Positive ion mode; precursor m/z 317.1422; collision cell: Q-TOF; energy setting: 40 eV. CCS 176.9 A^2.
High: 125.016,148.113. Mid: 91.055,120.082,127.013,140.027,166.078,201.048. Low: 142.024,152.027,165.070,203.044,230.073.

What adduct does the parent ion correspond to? [M+H]+
Formulas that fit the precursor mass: C18H21ClN2O (+2.2 ppm), C13H21ClF4N2 (+6.3 ppm), C11H15F3N8 (-7.1 ppm); 46 CHNOPSFCl formulas within 10 ppm
Elemental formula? C18H21ClN2O
Which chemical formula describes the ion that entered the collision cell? C18H22ClN2O+
Connectivity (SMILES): CCN(C)C(C(=O)NCc1ccc(Cl)cc1)c1ccccc1
